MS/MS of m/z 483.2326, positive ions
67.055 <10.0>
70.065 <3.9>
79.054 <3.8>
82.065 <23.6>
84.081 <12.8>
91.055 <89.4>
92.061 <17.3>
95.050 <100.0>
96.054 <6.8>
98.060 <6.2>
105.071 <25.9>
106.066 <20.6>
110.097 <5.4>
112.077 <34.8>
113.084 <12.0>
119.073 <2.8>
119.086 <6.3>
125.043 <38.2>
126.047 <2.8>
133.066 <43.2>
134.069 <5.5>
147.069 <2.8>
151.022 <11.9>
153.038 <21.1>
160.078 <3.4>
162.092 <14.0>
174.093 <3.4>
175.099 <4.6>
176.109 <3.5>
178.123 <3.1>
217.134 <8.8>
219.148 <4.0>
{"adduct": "[M+H]+", "candidate_formulas": "C21H39ClF4O3S (+1.8 ppm), C27H34N2O4S (+2.9 ppm), C24H30N6O5 (-5.1 ppm), C17H35F4N4O5P (-5.8 ppm); 225 CHNOPSFCl formulas within 10 ppm", "formula": "C27H34N2O4S", "diagnostic_ions": "91.055 = benzyl/tropylium; 84.081 = tetrahydropyridinium (piperidine type)", "rdbe": "12", "smiles": "Cc1ccc(C)c(S(=O)(=O)C2(C(=O)N3CCC(C(=O)NCc4ccccc4)CC3)CCCC2)c1", "instrument": "Bruker timsTOF Pro 2", "collision_energy": "60 eV", "ccs": "214.1"}
